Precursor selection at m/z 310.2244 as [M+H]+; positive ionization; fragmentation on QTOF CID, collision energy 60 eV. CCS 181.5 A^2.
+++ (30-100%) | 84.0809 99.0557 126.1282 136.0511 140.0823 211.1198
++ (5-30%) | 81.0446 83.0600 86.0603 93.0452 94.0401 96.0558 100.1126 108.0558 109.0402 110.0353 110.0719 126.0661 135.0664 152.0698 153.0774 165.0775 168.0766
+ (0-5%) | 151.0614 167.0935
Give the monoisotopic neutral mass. 309.2165
Molecular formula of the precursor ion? C15H28N5O2+
Determine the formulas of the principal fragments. 140.0823 C6H10N3O+, 136.0511 C6H6N3O+, 126.1282 C8H16N+
Which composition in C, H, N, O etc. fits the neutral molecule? C15H27N5O2
Present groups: methoxy, tertiary amine, urea, piperidine, pyrazole
Deduced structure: COCCn1cc(NC(=O)NCCN2CCC(C)CC2)cn1
Name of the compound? 3-[1-(2-methoxyethyl)-1H-pyrazol-4-yl]-1-[2-(4-methylpiperidin-1-yl)ethyl]urea
